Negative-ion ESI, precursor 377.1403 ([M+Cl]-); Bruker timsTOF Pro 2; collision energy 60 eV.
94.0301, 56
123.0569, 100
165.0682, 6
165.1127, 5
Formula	C18H22N4O3
Smiles	CC(=O)NCc1cc(OC2CCN(C(=O)c3[nH]ccc3C)C2)ccn1
